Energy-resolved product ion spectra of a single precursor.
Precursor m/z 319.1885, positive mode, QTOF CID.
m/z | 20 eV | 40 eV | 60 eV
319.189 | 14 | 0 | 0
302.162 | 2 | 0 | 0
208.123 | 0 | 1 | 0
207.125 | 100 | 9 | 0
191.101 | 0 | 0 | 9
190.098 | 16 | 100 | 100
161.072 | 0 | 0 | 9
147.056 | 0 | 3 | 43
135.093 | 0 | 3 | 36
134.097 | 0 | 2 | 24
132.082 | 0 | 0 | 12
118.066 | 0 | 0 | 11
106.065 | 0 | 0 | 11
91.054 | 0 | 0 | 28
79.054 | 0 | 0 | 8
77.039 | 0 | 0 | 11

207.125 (C10H15N4O+) rules the low-energy spectrum, and 190.098 (C10H12N3O+) rules the high-energy one.
Question: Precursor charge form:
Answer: [M+H]+
Question: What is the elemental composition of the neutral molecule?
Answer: C15H22N6O2
Question: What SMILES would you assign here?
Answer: CC(C)c1noc(CN2CCCC(c3cc(C(N)=O)[nH]n3)C2)n1
Question: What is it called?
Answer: 3-(1-{[3-(propan-2-yl)-1,2,4-oxadiazol-5-yl]methyl}piperidin-3-yl)-1H-pyrazole-5-carboxamide
